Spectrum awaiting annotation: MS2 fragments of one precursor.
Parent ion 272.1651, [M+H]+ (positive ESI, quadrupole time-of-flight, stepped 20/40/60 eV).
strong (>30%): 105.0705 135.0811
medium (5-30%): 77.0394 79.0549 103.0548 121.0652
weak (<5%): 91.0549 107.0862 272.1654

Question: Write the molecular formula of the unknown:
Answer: C17H21NO2
Question: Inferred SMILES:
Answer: COc1cccc(CNC(CO)c2ccccc2)c1C
Question: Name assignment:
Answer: 2-{[(3-methoxy-2-methylphenyl)methyl]amino}-2-phenylethan-1-ol
